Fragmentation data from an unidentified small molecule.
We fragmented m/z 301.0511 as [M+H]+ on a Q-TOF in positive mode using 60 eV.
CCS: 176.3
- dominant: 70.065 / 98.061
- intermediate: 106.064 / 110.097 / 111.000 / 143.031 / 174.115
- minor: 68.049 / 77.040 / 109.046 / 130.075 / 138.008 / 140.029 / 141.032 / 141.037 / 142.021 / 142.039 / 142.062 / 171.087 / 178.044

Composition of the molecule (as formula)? C13H14Cl2N2O2. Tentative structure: Cc1c(Cl)cc(NC(=O)C2CCCC(=O)N2)cc1Cl.
